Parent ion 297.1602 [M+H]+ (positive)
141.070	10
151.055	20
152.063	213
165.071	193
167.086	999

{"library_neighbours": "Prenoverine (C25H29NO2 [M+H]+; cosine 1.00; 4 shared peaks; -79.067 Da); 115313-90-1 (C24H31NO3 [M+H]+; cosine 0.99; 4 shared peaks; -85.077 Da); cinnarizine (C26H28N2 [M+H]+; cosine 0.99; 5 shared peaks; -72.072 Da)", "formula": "C18H20N2O2", "fragments": "167.086 C13H11+, 165.071 C13H9+, 152.063 C12H8+", "smiles": "NC(=O)C1CN(Cc2cccc(-c3ccccc3)c2)CCO1", "instrument": "Bruker timsTOF Pro 2", "collision_energy": "40 eV", "ccs": "177.6"}
